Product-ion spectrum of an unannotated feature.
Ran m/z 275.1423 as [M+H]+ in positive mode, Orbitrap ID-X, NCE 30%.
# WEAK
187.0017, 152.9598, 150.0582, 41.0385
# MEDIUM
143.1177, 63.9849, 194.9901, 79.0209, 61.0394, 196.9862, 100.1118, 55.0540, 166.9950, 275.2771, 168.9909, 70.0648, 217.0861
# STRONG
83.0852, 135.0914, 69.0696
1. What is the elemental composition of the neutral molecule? C12H22N2O3S
2. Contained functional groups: sulfonamide, urea
3. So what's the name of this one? 1-(cyclopentanesulfonyl)-3-(cyclopentylmethyl)urea
4. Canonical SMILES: O=C(NCC1CCCC1)NS(=O)(=O)C1CCCC1
